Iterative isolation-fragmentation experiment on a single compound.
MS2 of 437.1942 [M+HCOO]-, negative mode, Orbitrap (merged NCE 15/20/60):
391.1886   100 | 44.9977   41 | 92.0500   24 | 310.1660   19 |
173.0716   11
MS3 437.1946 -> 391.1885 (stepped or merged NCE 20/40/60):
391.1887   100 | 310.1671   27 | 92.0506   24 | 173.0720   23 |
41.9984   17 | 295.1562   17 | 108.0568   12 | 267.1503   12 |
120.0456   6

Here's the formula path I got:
C22H25N6O4- -(CH2O2)-> C21H23N6O2-
Which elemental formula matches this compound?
C21H24N6O2
Top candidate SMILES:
Cc1ccc(N2CCCC(NC(=O)c3ccc(-n4c(C)c[nH]c4=O)cc3)C2)nn1
